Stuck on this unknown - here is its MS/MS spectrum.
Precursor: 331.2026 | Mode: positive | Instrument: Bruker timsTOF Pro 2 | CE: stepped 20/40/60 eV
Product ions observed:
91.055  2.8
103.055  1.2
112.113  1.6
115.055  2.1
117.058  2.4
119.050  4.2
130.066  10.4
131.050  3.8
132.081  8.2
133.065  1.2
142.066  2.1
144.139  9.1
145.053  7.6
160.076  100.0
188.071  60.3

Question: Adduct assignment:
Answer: [M+H]+
Question: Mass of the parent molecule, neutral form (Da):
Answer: 330.1943
Question: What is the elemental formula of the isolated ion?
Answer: C19H27N2O3+
Question: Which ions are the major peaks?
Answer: 188.071 C11H10NO2+; 160.076 C10H10NO+; 145.053 C9H7NO+; 144.139 C8H18NO+; 132.081 C9H10N+; 131.050 C9H7O+; 130.066 C9H8N+; 119.050 C8H7O+
Question: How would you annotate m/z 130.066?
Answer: C9H8N+
Question: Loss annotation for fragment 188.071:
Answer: C8H17NO
Question: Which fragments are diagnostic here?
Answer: 91.055 = benzyl/tropylium
Question: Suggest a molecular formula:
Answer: C19H26N2O3
Question: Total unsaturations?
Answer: 8
Question: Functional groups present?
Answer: amide, lactam, methoxy, benzene ring
Question: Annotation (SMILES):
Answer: COCC1CCCCN(C(=O)CN2CCc3ccccc3C2=O)C1
